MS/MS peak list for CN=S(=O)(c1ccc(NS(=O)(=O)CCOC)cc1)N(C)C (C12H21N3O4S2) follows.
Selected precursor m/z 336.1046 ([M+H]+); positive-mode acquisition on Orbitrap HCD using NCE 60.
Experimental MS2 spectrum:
59.0492	100
120.0685	57
121.0764	52
119.0607	49
93.0575	13
147.0922	10
94.0653	9
80.0496	5
168.0359	4
92.0498	4
105.0575	4
118.0656	4
104.0497	3
106.0654	3
135.0921	3
140.0171	3
108.0448	3
45.0336	2
91.0544	2
123.0114	2
